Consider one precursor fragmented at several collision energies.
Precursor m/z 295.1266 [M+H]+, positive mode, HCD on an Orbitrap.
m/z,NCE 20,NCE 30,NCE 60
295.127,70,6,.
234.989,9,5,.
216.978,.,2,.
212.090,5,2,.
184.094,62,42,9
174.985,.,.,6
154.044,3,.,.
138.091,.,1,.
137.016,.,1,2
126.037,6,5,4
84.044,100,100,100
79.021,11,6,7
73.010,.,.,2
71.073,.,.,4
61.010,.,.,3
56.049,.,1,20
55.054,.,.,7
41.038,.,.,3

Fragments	184.094 C7H13F3NO+, 84.044 C4H6NO+, 56.049 C3H6N+
Formula	C12H17F3N2O3
Smiles	C1(C(F)(F)F)CN(C(=O)C2CCC(=O)N2)CC(C)(C)O1
